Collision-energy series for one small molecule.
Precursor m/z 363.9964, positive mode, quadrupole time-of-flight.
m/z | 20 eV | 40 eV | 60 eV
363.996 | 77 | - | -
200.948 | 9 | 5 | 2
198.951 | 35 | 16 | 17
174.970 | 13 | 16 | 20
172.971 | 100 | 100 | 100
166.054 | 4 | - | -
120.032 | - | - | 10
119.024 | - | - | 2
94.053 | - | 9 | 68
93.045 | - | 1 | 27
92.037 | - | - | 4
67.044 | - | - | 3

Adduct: [M+H]+
Formula: C11H14BrN3O4S
Smiles: COC1CS(=O)(=O)CC1NC(=O)Nc1ccncc1Br
